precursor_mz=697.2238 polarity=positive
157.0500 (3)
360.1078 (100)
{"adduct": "[2M+Na]+", "neutral_mass": "337.1175", "formula": "C17H15N5O3", "fragments": "360.1078 C17H15N5NaO3+", "rdbe": "13", "instrument": "Bruker timsTOF Pro 2", "collision_energy": "60 eV", "ccs": "246.3"}
